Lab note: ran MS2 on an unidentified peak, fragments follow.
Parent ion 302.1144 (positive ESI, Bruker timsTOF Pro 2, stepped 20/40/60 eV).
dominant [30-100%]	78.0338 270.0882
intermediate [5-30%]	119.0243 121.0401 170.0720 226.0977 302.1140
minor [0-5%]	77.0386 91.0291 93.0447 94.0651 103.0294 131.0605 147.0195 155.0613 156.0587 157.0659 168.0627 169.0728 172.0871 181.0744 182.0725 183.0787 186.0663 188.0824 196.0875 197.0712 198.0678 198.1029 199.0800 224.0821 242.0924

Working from [M+H]+: M = 302.1144 - 1.0073 = 301.1071 Da.
Exam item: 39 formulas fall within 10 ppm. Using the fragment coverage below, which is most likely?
C7H17ClFN7O3 +1.9 ppm, 50%
C15H15N3O4 +2.9 ppm, 90%
C13H17F2N3OS +3.6 ppm, 77%
Annotation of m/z 147.0195 as C7H3N2O2+ requires C15H15N3O4; C13H17F2N3OS cannot supply it.
The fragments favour C15H15N3O4 (+2.9 ppm; RDBE 10).
Fragment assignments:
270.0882 C14H12N3O3+, loss of methanol (CH4O)
226.0977 C13H12N3O+, loss of C2H4O3
170.0720 C10H8N3+, loss of C5H8O4
121.0401 C6H5N2O+, loss of C9H11NO3
119.0243 C6H3N2O+, loss of C9H13NO3
78.0338 C5H4N+, loss of C10H12N2O4
Verdict: COC(=O)c1ncccc1NC(=O)c1noc2c1CCCC2 (formula C15H15N3O4).
